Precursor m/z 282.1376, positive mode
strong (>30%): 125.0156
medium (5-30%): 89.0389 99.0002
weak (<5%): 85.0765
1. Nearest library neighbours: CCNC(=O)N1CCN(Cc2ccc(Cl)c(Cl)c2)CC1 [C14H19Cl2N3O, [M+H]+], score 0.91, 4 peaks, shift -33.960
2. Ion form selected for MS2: [M+H]+
3. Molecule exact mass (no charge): 281.1295
4. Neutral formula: C14H20ClN3O
5. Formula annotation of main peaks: 125.0156 C7H6Cl+, 89.0389 C7H5+, 85.0765 C4H9N2+
6. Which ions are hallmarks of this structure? 125.0156 = chlorobenzyl
7. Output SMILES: C1CN(Cc2cccc(Cl)c2)CCN1C(=O)C(C)N
8. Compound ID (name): 2-amino-1-{4-[(3-chlorophenyl)methyl]piperazin-1-yl}propan-1-one
9. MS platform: Bruker timsTOF Pro 2
10. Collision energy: 60 eV
